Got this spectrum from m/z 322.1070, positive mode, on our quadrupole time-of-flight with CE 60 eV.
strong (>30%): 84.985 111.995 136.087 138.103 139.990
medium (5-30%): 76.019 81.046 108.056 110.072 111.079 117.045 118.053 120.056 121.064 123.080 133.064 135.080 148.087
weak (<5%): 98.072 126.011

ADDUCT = [M+H]+
FORMULA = C14H16ClN5O2
FRAGMENTS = 148.087 C8H10N3+; 139.990 C6H3ClNO+; 138.103 C7H12N3+; 136.087 C7H10N3+; 111.995 C5H3ClN+
SMILES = CCc1nc(C2COCC2NC(=O)c2ccncc2Cl)n[nH]1
